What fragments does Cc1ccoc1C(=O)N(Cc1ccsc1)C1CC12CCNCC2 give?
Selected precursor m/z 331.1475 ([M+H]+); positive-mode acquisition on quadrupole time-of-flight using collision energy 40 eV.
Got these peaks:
97.0111/100
108.0812/9
109.0288/15
110.0965/3
Collision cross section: 178.4
